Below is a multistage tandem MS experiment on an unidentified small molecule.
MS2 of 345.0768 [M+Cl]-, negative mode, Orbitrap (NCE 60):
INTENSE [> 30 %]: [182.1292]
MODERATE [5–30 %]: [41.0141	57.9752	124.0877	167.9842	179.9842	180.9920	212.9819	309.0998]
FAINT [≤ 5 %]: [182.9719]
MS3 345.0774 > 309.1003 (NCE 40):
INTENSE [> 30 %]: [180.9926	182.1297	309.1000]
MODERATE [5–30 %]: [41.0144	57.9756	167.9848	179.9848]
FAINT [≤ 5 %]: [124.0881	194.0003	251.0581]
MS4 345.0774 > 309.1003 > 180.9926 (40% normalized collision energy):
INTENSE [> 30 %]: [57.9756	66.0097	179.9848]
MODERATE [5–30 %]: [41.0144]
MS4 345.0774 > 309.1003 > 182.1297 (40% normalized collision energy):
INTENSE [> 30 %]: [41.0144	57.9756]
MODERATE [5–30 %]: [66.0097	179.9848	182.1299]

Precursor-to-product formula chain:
C11H17ClF3N4OS- -(ClH)-> C11H16F3N4OS-
- From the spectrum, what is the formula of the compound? C11H17F3N4OS
- Canonical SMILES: CC1(C)CN(CCNc2nc(C(F)(F)F)ns2)CCO1
